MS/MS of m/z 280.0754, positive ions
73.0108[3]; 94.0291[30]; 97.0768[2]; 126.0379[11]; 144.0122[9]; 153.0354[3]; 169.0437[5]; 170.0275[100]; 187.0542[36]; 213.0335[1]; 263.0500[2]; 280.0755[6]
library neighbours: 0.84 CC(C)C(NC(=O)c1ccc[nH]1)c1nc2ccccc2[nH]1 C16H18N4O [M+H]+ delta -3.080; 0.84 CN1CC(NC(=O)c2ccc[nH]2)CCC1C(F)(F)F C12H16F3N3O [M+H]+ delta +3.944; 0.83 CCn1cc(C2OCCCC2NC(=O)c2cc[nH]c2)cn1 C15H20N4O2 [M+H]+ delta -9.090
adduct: [M+H]+
formula: C12H13N3O3S
smiles: Cc1nc(C(C)NC(=O)c2ccc[nH]2)sc1C(=O)O
instrument: Bruker timsTOF Pro 2
collision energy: 20/40/60 eV combined
ccs: 160.0
